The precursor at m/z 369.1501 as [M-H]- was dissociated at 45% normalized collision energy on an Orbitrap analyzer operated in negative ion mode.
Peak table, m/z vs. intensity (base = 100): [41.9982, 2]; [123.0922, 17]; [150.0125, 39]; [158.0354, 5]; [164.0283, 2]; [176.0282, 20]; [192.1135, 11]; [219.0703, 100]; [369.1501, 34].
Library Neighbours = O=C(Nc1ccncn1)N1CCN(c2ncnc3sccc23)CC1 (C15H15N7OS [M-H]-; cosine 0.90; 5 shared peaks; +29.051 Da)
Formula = C18H22N6OS
Rdbe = 11
Smiles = CC(C)(C)c1[nH]ncc1C(=O)N1CCN(c2ncnc3sccc23)CC1
